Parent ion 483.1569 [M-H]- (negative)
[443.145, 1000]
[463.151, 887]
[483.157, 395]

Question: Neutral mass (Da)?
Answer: 484.1657
Question: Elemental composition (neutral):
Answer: C24H23F3N6S
Question: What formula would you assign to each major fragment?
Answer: 463.151 C24H21F2N6S-; 443.145 C24H20FN6S-
Question: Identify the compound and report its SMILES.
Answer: Cc1c(CN2CCC(Nc3ncnc4sc(CC(F)(F)F)cc34)CC2)ccc2[nH]c(C#N)cc12
Question: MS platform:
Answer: Orbitrap ID-X
Question: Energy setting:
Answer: NCE 15%
